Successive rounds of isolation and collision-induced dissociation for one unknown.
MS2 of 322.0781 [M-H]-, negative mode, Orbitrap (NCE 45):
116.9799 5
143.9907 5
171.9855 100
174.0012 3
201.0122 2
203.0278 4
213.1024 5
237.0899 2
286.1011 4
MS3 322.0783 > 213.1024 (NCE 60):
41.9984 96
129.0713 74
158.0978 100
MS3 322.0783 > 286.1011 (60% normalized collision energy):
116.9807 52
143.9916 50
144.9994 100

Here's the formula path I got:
C15H17ClN3OS- -(ClH)-> C15H16N3OS-
Composition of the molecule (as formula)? C15H18ClN3OS. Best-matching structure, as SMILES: c1(-c2ccc(Cl)s2)c[nH]cc1C(=O)N1CCCC(NC)C1.
